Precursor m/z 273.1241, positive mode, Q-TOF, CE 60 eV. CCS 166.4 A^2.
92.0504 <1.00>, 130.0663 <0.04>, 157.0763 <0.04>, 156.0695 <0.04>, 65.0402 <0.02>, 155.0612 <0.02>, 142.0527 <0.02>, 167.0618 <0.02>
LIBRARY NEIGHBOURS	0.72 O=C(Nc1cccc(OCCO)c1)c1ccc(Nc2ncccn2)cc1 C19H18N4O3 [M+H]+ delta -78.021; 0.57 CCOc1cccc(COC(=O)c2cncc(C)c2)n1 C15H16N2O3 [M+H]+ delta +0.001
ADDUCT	[M+H]+
FORMULA	C15H16N2O3
FRAGMENTS	157.0763 C10H9N2+, 156.0695 C10H8N2+, 92.0504 C6H6N+
NAME	propan-2-yl 2-oxo-1-[(pyridin-2-yl)methyl]-1,2-dihydropyridine-4-carboxylate
SMILES	C(=O)(OC(C)C)c1ccn(Cc2ccccn2)c(=O)c1
